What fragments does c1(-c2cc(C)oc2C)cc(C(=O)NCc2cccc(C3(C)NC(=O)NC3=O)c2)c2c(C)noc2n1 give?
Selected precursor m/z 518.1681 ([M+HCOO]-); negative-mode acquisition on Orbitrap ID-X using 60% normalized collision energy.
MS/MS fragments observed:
41.998, 0.46 CNO-
65.003, 0.07
158.061, 1.00 C10H8NO-
171.033, 0.11 C10H5NO2-
173.073, 0.10 C10H9N2O-
186.056, 0.83 C11H8NO2-
200.072, 0.14
201.067, 0.06 C11H9N2O2-
227.083, 0.07 C13H11N2O2-
256.073, 0.10 C13H10N3O3-
270.089, 0.07 C14H12N3O3-
371.116, 0.10
